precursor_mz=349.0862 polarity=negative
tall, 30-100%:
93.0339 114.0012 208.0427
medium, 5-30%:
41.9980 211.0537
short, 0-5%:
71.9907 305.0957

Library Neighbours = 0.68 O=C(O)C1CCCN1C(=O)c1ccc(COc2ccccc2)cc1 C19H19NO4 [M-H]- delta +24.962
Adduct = [M-H]-
Candidate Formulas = C16H18N2O5S (-0.5 ppm), C11H17Cl2FN8 (-0.7 ppm), C10H21Cl2FN4O4 (+3.1 ppm), C10H24Cl2N4O3S (-3.3 ppm), C12H25F2O3PS2 (-4.6 ppm); 56 CHNOPSFCl formulas within 5 ppm
Formula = C16H18N2O5S
Precursor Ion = C16H17N2O5S-
Fragments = 305.0957 C15H17N2O3S-; 211.0537 C9H11N2O2S-; 41.9980 CNO-
Class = Organic acids and derivatives / Carboxylic acids and derivatives
Np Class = Amino acids and Peptides / β-lactams
Groups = carboxylic acid, amide, lactam, thioether, benzene ring
Name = penicillin v
Smiles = CC1(C)SC2C(NC(=O)COc3ccccc3)C(=O)N2C1C(=O)O
Reported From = Sarocladium strictum
Instrument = Orbitrap ID-X
Collision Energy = merged NCE 15/20/60
